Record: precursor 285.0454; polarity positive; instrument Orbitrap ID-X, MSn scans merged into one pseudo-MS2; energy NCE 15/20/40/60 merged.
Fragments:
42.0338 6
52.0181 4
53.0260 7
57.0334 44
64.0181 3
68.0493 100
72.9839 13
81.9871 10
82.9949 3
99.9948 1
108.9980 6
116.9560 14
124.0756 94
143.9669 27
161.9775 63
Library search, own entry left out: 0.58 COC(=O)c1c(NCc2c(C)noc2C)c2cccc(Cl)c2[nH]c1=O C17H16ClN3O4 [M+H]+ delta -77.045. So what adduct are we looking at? [M+H]+. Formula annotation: C12H13ClN2O2S. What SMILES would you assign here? CCc1onc(C)c1C[S+]([O-])c1ncccc1Cl.
